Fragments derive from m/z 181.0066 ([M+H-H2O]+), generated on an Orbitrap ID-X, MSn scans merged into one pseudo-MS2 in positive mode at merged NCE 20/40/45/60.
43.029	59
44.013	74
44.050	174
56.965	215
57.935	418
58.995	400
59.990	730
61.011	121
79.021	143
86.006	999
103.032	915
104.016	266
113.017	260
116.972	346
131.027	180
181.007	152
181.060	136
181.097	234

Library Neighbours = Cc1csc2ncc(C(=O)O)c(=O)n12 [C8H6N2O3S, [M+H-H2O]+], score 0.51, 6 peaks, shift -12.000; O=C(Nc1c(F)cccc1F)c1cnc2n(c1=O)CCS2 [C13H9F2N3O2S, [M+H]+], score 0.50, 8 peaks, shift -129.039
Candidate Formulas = C7H6N2O3S (-0.1 ppm), C6H8ClFO4 (+1.9 ppm), C7H3F5O (-2.6 ppm), C5H8FO5P (+2.8 ppm), C10H2F4 (+3.2 ppm); 7 CHNOPSFCl formulas within 5 ppm
Formula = C7H6N2O3S
Fragments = 113.017 C4H5N2S+, 61.011 C2H5S+, 58.995 C2H3S+
Smiles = O=C(O)c1cnc2n(c1=O)CCS2
